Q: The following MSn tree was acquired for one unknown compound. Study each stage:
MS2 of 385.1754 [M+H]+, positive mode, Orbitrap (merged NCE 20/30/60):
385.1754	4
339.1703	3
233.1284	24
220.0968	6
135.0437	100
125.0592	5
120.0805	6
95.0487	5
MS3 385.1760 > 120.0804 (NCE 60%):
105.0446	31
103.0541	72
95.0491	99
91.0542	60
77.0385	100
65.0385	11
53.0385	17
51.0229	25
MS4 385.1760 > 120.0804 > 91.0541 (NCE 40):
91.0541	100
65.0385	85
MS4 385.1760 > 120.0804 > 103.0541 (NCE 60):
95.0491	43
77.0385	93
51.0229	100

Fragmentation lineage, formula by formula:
C21H25N2O5+ -(C13H15NO5)-> C8H10N+ -(CH3N)-> C7H7+
C21H25N2O5+ -(C13H15NO5)-> C8H10N+ -(H3N)-> C8H7+
Determine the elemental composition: C21H24N2O5. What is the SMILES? COc1ccc(C(=O)NCCCC(=O)NC(Cc2ccccc2)C(=O)O)cc1.
